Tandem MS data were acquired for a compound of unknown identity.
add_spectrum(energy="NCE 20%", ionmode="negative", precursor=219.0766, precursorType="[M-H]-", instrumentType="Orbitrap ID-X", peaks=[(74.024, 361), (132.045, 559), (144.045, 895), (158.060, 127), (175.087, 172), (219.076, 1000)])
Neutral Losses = C2H5NO2 (glycine) to 144.045
Formula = C11H12N2O3
Np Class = Amino acids and Peptides > Small peptides
Groups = carboxylic acid; phenol; primary amine; benzene ring; indole
Name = 5-hydroxy-L-tryptophan
Smiles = NC(Cc1c[nH]c2ccc(O)cc12)C(=O)O
Reported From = Homo sapiens
